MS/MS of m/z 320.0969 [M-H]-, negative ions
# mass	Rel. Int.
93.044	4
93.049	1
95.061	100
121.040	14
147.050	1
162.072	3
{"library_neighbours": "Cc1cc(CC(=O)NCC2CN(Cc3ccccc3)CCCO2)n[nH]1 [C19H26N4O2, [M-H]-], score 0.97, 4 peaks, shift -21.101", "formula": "C16H17ClFN3O", "fragments": "121.040 C6H5N2O-; 95.061 C5H7N2-; 93.044 C5H5N2-", "smiles": "Cc1cc(CC(=O)NCC2(c3ccc(F)cc3Cl)CC2)n[nH]1", "instrument": "Bruker timsTOF Pro 2", "collision_energy": "40 eV", "ccs": "170.3"}
